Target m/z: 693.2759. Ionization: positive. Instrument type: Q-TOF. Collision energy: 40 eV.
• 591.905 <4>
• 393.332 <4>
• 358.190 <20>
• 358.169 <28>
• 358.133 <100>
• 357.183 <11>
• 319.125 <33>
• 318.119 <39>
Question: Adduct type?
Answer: [2M+Na]+
Question: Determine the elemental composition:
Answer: C17H19F2N3O2
Question: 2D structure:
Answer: O=C(CCC1CCCO1)Nc1cnn(-c2ccccc2)c1C(F)F
